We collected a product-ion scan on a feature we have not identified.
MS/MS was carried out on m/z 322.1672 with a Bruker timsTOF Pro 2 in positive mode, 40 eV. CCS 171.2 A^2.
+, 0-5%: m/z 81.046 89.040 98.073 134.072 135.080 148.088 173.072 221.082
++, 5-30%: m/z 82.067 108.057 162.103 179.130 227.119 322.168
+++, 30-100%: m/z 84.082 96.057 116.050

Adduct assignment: [M+H]+. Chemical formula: C18H19N5O. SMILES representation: N#Cc1ccc(CC(=O)N2CCC(Nc3cccnn3)CC2)cc1.
